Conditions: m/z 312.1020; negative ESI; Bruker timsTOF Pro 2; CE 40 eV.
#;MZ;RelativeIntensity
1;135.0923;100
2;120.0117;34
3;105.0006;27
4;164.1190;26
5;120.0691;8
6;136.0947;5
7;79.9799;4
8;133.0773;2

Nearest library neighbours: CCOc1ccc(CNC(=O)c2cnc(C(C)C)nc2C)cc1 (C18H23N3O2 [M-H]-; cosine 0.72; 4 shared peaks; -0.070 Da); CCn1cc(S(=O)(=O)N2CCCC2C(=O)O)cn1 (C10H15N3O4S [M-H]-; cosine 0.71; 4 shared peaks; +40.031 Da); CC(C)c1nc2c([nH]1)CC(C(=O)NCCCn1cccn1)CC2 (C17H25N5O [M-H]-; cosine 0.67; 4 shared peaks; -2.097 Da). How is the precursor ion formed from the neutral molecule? [M-H]-. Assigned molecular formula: C13H19N3O4S. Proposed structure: Cc1nc(C2CCN(S(=O)(=O)C3CC3)CC2)[nH]c1C(=O)O. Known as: 2-[1-(cyclopropanesulfonyl)piperidin-4-yl]-4-methyl-1H-imidazole-5-carboxylic acid.
